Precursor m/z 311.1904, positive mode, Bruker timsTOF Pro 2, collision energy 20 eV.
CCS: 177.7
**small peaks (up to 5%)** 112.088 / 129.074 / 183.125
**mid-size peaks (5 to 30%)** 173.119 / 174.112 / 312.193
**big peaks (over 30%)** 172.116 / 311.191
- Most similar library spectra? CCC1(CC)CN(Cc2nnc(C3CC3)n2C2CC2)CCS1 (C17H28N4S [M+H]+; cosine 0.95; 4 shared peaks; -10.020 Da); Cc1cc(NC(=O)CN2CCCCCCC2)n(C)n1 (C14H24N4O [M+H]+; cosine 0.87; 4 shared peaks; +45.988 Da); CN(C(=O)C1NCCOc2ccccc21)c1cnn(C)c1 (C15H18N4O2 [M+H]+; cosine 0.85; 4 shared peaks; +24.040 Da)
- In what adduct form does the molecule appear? [M+H]+
- Provide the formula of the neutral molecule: C15H26N4OS
- Determine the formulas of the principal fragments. 183.125 C8H15N4O+; 172.116 C9H18NS+
- Which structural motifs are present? amide, tertiary amine, thioether, pyrazole
- Structure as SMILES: CN(CC(=O)Nc1cc(C)nn1C)C1CCC(SCC)C1
- What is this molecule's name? N-(1,3-dimethyl-1H-pyrazol-5-yl)-2-{[3-(ethylsulfanyl)cyclopentyl](methyl)amino}acetamide
